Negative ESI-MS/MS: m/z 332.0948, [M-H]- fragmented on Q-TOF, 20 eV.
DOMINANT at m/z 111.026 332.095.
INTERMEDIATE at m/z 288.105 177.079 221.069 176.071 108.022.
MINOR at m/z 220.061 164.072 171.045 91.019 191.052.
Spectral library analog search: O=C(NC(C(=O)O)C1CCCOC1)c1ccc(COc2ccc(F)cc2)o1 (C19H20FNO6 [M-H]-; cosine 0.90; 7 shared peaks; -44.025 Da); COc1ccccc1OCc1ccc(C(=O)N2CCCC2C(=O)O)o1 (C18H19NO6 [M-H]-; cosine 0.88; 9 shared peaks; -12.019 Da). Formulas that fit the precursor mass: C7H21Cl2N9S (+0.9 ppm), C21H11N5 (+1.9 ppm), C17H16FNO5 (+2.5 ppm); 69 CHNOPSFCl formulas within 10 ppm. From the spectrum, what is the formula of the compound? C17H16FNO5. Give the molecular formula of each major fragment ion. 288.105 C16H15FNO3-, 221.069 C11H11NO4-, 177.079 C10H11NO2-, 176.071 C10H10NO2-, 111.026 C6H4FO-, 108.022 C6H4O2-. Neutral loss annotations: CO2 (carbon dioxide) to 288.105. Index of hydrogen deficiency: 10. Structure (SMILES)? O=C(O)C1CCCN1C(=O)c1ccc(COc2ccc(F)cc2)o1.
